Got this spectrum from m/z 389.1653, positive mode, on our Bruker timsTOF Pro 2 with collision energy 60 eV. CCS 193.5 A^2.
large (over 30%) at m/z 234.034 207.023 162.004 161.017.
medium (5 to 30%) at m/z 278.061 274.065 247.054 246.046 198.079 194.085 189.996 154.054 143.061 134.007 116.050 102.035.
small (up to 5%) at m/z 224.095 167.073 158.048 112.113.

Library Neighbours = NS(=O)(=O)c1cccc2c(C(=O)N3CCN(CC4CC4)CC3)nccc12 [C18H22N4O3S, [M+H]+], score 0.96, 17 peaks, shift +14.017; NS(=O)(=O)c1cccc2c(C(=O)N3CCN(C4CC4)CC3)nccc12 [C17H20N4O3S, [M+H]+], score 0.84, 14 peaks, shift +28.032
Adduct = [M+H]+
Formula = C19H24N4O3S
Groups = amide; tertiary amine; sulfonamide; benzene ring; pyridine; piperazine
Smiles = NS(=O)(=O)c1cccc2c(C(=O)N3CCN(C4CCCC4)CC3)nccc12
Name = 1-(4-cyclopentylpiperazine-1-carbonyl)isoquinoline-5-sulfonamide
